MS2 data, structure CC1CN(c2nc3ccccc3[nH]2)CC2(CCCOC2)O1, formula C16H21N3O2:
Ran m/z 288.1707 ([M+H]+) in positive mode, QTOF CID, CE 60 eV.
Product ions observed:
(77.039, 69) [C6H5+] (79.055, 51) [C6H7+] (92.050, 147) [C6H6N+] (97.065, 62) [C6H9O+] (105.045, 91) (106.054, 66) (107.061, 55) (118.053, 430) [C7H6N2+] (119.061, 295) [C7H7N2+] (131.061, 120) [C8H7N2+] (132.056, 85) [C7H6N3+] (132.069, 483) (133.064, 1000) (145.077, 147) [C9H9N2+] (146.072, 330) [C8H8N3+] (158.072, 295) [C9H8N3+] (170.072, 174) [C10H8N3+] (172.087, 124) [C10H10N3+] (174.103, 408) [C10H12N3+] (184.088, 211) [C11H10N3+]
